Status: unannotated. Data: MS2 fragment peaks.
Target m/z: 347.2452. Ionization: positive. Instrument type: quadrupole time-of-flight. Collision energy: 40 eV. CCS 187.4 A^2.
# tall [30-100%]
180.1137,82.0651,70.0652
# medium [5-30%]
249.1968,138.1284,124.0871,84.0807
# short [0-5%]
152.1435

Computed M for [M+H]+: 347.2452 - 1.0073 = 346.2379
Formula: C19H30N4O2, +3.0 ppm, RDBE 7 (one of 15 candidates at 10 ppm).
Sub-formulas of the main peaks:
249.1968 C15H25N2O+, loss of C4H6N2O
180.1137 C9H14N3O+, loss of C10H17NO
138.1284 C9H16N+, loss of C10H15N3O2
124.0871 C6H10N3+, loss of C13H21NO2
84.0807 C5H10N+, loss of C14H21N3O2; tetrahydropyridinium (piperidine type)
82.0651 C5H8N+, loss of C14H23N3O2
70.0652 C4H8N+, loss of C15H23N3O2; pyrrolinium (proline/pyrrolidine immonium)
Substructures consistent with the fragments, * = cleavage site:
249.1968 *C1CCCN1CC(=O)N1CCCC2CCCCC21
180.1137 *CN1CCCC1c1noc(CC)n1
138.1284 *N1CCCC2CCCCC21
84.0807 *CN1CCCC1*
Pretty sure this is CCc1nc(C2CCCN2CC(=O)N2CCCC3CCCCC32)no1 - formula checks out as C19H30N4O2.
